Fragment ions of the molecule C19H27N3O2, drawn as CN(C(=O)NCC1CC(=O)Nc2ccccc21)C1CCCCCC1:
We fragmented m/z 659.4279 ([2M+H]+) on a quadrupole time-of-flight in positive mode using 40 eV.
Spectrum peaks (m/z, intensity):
97.1019; 43 C7H13+ / 128.1439; 7 C8H18N+ / 154.1226; 17 C9H16NO+ / 160.0759; 9 C10H10NO+ / 177.1028; 58 C10H13N2O+ / 234.1246; 51 C12H16N3O2+ / 330.2176; 100 C19H28N3O2+
